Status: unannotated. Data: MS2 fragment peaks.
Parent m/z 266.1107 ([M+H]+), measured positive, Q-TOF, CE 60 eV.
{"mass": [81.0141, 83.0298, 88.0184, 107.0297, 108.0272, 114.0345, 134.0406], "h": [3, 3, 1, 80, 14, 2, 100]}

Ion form [M+H]+; neutral M computed as 266.1107 - 1.0073 = 265.1034.
formula_candidates=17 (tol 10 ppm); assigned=C13H13F2N3O; error=+2.8 ppm; rdbe=8
Can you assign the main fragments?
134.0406 C8H5FN+, loss of C5H9FN2O
107.0297 C7H4F+, loss of C6H10FN3O
Substructures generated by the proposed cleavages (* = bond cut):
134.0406 *Cc1cc(C#N)ccc1F
107.0297 *Cc1cc(*)ccc1F
With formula C13H13F2N3O, the structure that explains the spectrum is N1(Cc2cc(C#N)ccc2F)CC(F)CC1C(N)=O.
